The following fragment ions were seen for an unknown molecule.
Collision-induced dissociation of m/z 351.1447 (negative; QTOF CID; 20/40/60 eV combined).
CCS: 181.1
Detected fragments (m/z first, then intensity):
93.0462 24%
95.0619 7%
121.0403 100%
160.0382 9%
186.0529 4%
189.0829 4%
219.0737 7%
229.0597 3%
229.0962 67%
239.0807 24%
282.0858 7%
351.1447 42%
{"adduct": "[M-H]-", "formula": "C17H19F3N4O", "groups": "amide; aniline nitrogen; benzene ring; piperazine; pyrazole; trifluoromethyl", "smiles": "Cc1cc(CC(=O)N2CCN(c3ccc(C(F)(F)F)cc3)CC2)n[nH]1"}
